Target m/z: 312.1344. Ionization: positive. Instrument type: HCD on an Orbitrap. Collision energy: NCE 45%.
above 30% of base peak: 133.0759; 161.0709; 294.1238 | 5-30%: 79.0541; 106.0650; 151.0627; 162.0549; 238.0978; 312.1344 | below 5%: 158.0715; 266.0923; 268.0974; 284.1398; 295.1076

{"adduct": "[M+H]+", "formula": "C17H17N3O3", "smiles": "O=C(Nc1ccc2c(c1)OCCO2)c1ncnc2c1CCCC2"}
